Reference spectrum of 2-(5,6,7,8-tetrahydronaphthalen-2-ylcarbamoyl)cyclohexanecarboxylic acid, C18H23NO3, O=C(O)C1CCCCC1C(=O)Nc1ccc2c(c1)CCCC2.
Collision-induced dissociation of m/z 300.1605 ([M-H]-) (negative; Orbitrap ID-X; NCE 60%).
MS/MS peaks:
peak_list:
- [146.0968, 1.00, "C10H12N-"]
- [256.1698, 0.31, "C17H22NO-"]
- [109.0653, 0.20, "C7H9O-"]
- [254.1541, 0.19, "C17H20NO-"]
- [153.0550, 0.11, "C8H9O3-"]
- [144.0811, 0.03, "C10H10N-"]
- [118.0656, 0.02, "C8H8N-"]
- [41.9980, 0.02, "CNO-"]
